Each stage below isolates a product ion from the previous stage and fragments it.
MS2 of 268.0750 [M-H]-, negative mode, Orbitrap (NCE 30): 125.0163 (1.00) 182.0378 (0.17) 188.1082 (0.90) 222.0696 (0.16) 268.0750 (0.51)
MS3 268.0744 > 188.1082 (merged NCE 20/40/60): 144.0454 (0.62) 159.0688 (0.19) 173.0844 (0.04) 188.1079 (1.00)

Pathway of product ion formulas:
C13H15ClNO3- -(CHClO2)-> C12H14NO-
Formula	C13H16ClNO3
Name	2-[1-(2-chloro-4-methylphenyl)-N-methylformamido]butanoic acid
Smiles	c1cc(C(=O)N(C)C(CC)C(=O)O)c(Cl)cc1C
